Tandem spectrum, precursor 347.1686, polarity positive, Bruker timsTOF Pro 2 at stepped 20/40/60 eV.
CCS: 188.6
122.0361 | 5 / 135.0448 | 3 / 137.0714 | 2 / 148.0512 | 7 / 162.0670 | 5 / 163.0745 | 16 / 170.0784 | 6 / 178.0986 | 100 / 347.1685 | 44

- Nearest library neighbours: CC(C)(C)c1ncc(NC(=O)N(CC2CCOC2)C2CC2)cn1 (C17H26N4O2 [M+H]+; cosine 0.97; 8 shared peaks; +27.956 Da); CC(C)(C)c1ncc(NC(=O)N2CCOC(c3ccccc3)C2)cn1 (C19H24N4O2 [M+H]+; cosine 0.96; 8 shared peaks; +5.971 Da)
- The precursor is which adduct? [M+H]+
- Formula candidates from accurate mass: C18H20F2N4O (+2.3 ppm), C17H25ClF2N2O (-3.0 ppm), C19H29Cl2F (-4.9 ppm); 56 CHNOPSFCl formulas within 10 ppm
- Neutral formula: C18H20F2N4O
- SMILES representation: CC(C)(C)c1ncc(NC(=O)N2CCc3c(F)ccc(F)c3C2)cn1
